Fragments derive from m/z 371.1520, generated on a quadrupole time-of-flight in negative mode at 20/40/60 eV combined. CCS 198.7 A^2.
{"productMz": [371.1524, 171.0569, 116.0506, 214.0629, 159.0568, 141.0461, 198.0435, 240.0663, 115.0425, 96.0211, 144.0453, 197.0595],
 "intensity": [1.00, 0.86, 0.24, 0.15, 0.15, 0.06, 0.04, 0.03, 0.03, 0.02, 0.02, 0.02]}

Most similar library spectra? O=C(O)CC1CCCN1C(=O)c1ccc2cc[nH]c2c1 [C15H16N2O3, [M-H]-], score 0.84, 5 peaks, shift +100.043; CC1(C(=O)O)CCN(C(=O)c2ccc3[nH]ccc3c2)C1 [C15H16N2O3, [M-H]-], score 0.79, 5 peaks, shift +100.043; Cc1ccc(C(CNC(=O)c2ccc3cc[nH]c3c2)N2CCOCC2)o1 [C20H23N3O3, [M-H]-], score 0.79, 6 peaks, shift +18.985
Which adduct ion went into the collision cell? [M-H]-
So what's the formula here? C22H20N4O2
Output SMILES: O=C(NCc1nc(C2CCCc3ccccc32)no1)c1cc2ccccc2[nH]1
